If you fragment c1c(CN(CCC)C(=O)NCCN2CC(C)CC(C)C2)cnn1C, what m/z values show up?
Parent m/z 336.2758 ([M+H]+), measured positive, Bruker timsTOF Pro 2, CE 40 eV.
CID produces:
strong (>30%): 95.061 183.150
medium (5-30%): 99.056 140.144
weak (<5%): 127.087 223.156
Collision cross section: 186.4
